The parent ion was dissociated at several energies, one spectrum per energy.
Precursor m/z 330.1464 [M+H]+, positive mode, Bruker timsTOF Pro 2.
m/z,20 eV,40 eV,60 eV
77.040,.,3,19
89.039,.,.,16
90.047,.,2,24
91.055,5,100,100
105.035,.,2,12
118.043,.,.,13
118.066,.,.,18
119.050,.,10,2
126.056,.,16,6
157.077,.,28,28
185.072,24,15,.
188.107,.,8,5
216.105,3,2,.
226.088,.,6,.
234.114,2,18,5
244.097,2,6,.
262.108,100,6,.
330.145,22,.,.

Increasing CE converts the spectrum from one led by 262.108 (C14H16NO4+) to one led by 91.055 (C7H7+).
1. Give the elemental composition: C17H19N3O4
2. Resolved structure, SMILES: c1ccnn1Cc1ccc(C(=O)N2CCC(O)(C(=O)O)CC2)cc1
